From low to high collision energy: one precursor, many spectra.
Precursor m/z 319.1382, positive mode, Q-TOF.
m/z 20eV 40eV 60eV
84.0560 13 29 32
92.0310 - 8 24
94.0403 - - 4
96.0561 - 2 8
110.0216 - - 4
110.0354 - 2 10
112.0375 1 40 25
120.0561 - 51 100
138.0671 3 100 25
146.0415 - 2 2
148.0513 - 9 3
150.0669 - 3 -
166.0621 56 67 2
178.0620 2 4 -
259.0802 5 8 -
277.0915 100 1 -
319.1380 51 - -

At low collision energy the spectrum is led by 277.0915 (C10H12F3N4O2+); at high energy, 120.0561 (C6H6N3+) takes over.
Question: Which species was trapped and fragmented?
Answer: [M+H]+
Question: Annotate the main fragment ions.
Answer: 277.0915 C10H12F3N4O2+, 166.0621 C7H8N3O2+, 120.0561 C6H6N3+, 112.0375 C3H5F3N+, 92.0310 C3H4F2N+, 84.0560 C3H6N3+
Question: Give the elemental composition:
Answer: C13H17F3N4O2
Question: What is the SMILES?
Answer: CC(C)n1nccc1NC(=O)C1CC(=O)N(CC(F)(F)F)C1
